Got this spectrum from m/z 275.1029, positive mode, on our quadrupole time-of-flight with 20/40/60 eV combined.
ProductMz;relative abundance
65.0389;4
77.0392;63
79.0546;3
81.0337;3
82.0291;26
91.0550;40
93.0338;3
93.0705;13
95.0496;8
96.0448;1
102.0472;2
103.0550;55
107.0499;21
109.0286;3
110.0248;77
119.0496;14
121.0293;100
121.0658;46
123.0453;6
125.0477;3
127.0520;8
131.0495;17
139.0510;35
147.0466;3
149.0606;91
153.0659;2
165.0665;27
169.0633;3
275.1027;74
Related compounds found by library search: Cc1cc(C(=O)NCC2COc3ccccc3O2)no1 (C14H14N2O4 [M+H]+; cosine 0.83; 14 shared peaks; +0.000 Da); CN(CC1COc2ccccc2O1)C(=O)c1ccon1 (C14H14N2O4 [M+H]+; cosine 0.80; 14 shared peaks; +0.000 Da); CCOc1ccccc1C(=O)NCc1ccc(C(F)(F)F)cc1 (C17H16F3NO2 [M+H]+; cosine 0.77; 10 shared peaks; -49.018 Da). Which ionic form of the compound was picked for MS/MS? [M+H]+. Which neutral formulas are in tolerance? C14H14N2O4 (+1.0 ppm), C11H15FN2O5 (-3.2 ppm), C11H18ClF3O2 (+3.2 ppm), C13H19ClO4 (-5.7 ppm), C10H20ClFO5 (-9.9 ppm); 34 CHNOPSFCl formulas within 10 ppm. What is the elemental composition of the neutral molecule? C14H14N2O4. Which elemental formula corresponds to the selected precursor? C14H15N2O4+. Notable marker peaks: 77.0392 = phenyl. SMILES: Cc1cc(C(=O)NCC2COc3ccccc3O2)on1. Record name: N-[(2,3-dihydro-1,4-benzodioxin-2-yl)methyl]-3-methyl-1,2-oxazole-5-carboxamide.
